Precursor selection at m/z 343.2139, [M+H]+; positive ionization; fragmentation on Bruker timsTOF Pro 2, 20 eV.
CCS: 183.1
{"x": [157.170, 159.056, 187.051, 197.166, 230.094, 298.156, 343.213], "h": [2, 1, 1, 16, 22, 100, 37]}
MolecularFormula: C19H26N4O2. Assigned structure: CN(C)CCN(C(=O)Cn1ncc(=O)c2ccccc21)C1CCCC1.
